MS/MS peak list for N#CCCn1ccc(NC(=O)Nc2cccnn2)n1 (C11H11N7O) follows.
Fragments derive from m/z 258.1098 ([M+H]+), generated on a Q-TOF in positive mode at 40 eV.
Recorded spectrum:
strong (>30%): 96.056 [C4H6N3+] 110.035 [C4H4N3O+]
medium (5-30%): 82.041 [C3H4N3+] 84.057 [C3H6N3+] 122.036 [C5H4N3O+] 163.062 [C7H7N4O+]
Ion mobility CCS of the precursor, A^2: 150.6
